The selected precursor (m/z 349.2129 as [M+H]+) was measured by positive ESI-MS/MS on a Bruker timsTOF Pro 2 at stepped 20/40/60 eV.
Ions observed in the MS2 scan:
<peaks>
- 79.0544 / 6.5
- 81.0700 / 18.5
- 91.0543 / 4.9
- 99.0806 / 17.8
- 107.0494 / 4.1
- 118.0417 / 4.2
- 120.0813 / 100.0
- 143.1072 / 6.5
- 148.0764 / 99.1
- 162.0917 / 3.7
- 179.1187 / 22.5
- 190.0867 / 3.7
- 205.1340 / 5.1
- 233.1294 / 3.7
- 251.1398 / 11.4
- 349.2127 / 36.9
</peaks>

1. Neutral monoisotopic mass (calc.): 348.2049
2. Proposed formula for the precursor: C19H29N2O4+
3. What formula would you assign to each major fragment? 251.1398 C13H19N2O3+; 179.1187 C10H15N2O+; 148.0764 C9H10NO+; 143.1072 C8H15O2+; 120.0813 C8H10N+; 99.0806 C6H11O+; 81.0700 C6H9+; 79.0544 C6H7+
4. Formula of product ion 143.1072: C8H15O2+
5. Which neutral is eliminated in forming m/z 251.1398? C6H10O
6. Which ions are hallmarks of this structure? 91.0543 = benzyl/tropylium
7. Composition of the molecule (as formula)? C19H28N2O4
8. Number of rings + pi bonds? 7
9. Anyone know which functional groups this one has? amide, benzene ring
10. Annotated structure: CNC(=O)c1ccc(CN(C)C(=O)C(C)OCC2CCCCO2)cc1
